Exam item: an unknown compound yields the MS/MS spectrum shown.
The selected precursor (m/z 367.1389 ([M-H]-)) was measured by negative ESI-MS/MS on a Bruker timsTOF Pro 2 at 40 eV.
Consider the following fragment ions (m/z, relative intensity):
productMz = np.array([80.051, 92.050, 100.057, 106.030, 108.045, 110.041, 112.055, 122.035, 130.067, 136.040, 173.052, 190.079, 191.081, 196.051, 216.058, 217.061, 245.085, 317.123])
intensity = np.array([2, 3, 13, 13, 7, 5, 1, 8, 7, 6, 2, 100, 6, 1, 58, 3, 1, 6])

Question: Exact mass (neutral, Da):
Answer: 368.1460
Question: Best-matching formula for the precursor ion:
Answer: C17H18F3N4O2-
Question: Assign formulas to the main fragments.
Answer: 216.058 C11H7FN3O-, 190.079 C10H9FN3-, 100.057 C5H7FN-
Question: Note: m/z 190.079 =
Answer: C10H9FN3-
Question: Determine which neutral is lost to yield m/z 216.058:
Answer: C6H11F2NO
Question: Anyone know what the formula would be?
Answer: C17H19F3N4O2
Question: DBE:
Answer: 9
Question: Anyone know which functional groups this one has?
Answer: alcohol; urea; benzene ring; piperidine; pyrazole; aryl fluoride
Question: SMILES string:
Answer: N1(C(=O)Nc2cc(C)n(-c3cccc(F)c3)n2)CCC(F)(F)C(CO)C1
